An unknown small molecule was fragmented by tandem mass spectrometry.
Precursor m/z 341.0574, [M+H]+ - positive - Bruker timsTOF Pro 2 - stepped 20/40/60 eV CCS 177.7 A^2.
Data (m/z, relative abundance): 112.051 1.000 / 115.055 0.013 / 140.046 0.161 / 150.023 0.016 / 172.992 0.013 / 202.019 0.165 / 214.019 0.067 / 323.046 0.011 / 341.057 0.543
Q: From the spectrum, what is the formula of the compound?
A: C14H14Cl2N4O2
Q: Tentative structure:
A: Cn1cnn(CC(=O)N2CCc3c(Cl)cc(Cl)cc3C2)c1=O
